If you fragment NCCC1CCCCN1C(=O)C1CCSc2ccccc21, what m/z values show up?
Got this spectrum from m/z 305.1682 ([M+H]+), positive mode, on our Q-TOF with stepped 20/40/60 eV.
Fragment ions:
1) 305.1691 100 C17H25N2OS+
2) 288.1426 39 C17H22NOS+
3) 149.0430 99 C9H9S+
4) 147.0269 2 C9H7S+
5) 134.0194 9 C8H6S+
6) 116.0628 44 C9H8+
7) 115.0550 16 C9H7+
8) 112.1129 6 C7H14N+
9) 105.0707 2 C8H9+
10) 84.0817 3 C5H10N+
